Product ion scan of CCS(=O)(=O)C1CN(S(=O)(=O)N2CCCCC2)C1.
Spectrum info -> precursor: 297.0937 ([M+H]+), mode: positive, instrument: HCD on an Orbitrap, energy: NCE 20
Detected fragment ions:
# abundant (>30%)
84.0806 [C5H10N+], 148.0426 [C5H10NO2S+], 177.0693 [C6H13N2O2S+], 297.0939 [C10H21N2O4S2+]
# less abundant (5-30%)
56.0494 [C3H6N+], 166.0532, 203.0849 [C8H15N2O2S+]
